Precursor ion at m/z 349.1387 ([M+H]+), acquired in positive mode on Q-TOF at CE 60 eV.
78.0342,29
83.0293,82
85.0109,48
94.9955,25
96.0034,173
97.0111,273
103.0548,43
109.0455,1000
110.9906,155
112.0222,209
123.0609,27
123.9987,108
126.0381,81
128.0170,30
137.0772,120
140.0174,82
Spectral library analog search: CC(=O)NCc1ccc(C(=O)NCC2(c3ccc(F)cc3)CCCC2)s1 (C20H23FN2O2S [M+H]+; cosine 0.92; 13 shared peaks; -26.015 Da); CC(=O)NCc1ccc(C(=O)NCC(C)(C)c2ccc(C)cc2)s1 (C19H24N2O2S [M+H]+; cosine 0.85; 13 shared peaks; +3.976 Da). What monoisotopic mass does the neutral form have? 348.1308. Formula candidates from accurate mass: C18H21FN2O2S (+1.9 ppm), C11H26FN2O5PS (+8.7 ppm), C16H29O2PS2 (-9.3 ppm); 86 CHNOPSFCl formulas within 10 ppm. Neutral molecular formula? C18H21FN2O2S. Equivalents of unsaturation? 9. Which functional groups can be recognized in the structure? amide, benzene ring, thiophene, aryl fluoride. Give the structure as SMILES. c1cc(F)ccc1C(C)(C)CNC(=O)c1ccc(CNC(C)=O)s1. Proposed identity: 5-(acetamidomethyl)-N-[2-(4-fluorophenyl)-2-methylpropyl]thiophene-2-carboxamide.
